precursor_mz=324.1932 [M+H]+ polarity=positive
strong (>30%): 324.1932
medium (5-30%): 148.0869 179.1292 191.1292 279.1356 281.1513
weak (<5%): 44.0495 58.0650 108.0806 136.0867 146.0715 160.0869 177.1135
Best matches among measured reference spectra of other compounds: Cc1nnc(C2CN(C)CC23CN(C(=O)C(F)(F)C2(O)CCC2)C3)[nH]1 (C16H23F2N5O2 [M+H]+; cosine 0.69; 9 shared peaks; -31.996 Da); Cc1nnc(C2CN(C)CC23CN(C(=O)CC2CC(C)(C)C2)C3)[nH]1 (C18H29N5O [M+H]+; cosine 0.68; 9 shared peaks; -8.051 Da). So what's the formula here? C17H21N7. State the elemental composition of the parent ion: C17H22N7+. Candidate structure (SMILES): [nH]1nc(C2CN(C)CC23CN(c2ccc(C#N)c(C)n2)C3)nc1C. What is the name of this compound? 2-methyl-6-[6-methyl-8-(5-methyl-4H-1,2,4-triazol-3-yl)-2,6-diazaspiro[3.4]octan-2-yl]pyridine-3-carbonitrile. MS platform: Orbitrap ID-X. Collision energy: 20% (normalized).
